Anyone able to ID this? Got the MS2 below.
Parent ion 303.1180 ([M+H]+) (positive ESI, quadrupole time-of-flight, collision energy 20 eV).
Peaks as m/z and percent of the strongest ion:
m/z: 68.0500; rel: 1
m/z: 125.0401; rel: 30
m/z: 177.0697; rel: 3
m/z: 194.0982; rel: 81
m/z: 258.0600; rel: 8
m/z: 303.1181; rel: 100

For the [M+H]+ case the neutral comes to 303.1180 - 1.0073 = 302.1107 Da.
Accurate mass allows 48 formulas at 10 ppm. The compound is C13H19FN2O3S (+2.3 ppm, 5 rings plus double bonds).
Sub-formulas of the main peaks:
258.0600 C11H13FNO3S+, loss of dimethylamine or ethylamine (C2H7N)
194.0982 C11H13FNO+, loss of C2H7NO2S
177.0697 C6H13N2O2S+, loss of C7H7FO
125.0401 C7H6FO+, loss of C6H14N2O2S
Explained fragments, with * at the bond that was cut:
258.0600 *S(=O)(=O)C1CCN(Cc2cc(O)cc(F)c2)C1
194.0982 *C1CCN(Cc2cc(O)cc(F)c2)C1
177.0697 *N1CCC(S(=O)(=O)NCC)C1
125.0401 *Cc1cc(O)cc(F)c1
Structure: CCNS(=O)(=O)C1CCN(Cc2cc(O)cc(F)c2)C1 (C13H19FN2O3S).
